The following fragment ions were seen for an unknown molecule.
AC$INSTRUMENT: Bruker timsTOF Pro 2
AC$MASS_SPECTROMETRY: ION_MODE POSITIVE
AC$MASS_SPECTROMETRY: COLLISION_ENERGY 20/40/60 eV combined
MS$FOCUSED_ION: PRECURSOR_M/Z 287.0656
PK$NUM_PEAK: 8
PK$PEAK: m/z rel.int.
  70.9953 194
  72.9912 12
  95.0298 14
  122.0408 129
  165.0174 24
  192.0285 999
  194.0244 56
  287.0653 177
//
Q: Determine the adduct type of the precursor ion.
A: [M+H]+
Q: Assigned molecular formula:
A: C15H11FN2OS
Q: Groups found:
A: benzene ring; pyridine; thiazole; aryl fluoride
Q: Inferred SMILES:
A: n1c(COc2ccccn2)csc1-c1ccc(F)cc1
